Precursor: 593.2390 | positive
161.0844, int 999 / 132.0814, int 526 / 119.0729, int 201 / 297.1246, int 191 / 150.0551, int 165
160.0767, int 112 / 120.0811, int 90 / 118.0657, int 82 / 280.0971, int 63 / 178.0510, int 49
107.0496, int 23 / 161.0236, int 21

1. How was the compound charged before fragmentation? [2M+H]+
2. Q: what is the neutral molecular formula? C17H16N2O3
3. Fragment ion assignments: 297.1246 C17H17N2O3+, 132.0814 C9H10N+, 119.0729 C8H9N+
4. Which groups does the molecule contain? amide; benzene ring
5. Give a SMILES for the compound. NC(=O)c1ccc(OCC(=O)N2CCc3ccccc32)cc1
6. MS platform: Bruker timsTOF Pro 2
7. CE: 60 eV
8. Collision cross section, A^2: 221.5
